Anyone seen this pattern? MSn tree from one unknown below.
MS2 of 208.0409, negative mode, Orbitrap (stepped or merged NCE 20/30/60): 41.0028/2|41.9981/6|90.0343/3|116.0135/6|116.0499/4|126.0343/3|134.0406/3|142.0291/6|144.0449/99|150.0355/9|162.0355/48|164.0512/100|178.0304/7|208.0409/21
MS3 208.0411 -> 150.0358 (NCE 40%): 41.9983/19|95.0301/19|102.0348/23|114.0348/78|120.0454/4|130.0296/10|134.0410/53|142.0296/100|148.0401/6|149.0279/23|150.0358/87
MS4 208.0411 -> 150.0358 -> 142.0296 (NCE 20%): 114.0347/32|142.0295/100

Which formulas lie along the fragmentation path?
C10H7FNO3- -(C2H2O2)-> C8H5FNO-
{"adduct": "[M-H]-", "formula": "C10H8FNO3", "smiles": "O=C1CCc2cc(C(=O)O)c(F)cc2N1"}
